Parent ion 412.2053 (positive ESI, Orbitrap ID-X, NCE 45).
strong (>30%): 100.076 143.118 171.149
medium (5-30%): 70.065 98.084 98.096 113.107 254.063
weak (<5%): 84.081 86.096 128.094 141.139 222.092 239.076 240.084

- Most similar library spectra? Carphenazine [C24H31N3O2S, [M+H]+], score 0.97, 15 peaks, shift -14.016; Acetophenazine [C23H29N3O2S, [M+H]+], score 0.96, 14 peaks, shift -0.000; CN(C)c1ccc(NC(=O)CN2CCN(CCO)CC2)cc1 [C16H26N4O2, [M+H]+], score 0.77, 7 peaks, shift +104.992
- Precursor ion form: [M+H]+
- Molecular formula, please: C23H29N3O2S
- Is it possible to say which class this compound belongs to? Organoheterocyclic compounds > Benzothiazines > Phenothiazines
- Groups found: ketone; alcohol; tertiary amine; aniline nitrogen; benzene ring; piperazine
- Canonical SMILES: CC(=O)c1ccc2c(c1)N(CCCN1CCN(CCO)CC1)c1ccccc1S2
- Exam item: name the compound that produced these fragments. Acetophenazine
